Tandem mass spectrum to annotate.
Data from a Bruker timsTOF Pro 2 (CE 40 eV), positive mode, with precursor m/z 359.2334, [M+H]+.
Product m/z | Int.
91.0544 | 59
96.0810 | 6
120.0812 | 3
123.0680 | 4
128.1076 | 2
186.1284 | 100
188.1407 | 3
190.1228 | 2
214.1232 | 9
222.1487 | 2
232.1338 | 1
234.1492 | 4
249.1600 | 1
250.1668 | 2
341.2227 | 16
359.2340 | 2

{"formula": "C21H30N2O3", "smiles": "O=C(CC1(O)CCCN(Cc2ccccc2)C1)N1CCOC2(CCC2)C1", "name": "2-(1-benzyl-3-hydroxypiperidin-3-yl)-1-{5-oxa-8-azaspiro[3.5]nonan-8-yl}ethan-1-one"}
